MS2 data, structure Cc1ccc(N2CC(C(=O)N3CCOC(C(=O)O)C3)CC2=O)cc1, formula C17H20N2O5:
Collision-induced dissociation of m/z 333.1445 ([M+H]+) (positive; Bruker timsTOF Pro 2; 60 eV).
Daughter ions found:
intense: 91.055 [C7H7+] 120.081 [C8H10N+]
moderate: 93.070 [C7H9+]
faint: 77.039 [C6H5+] 118.065 [C8H8N+]
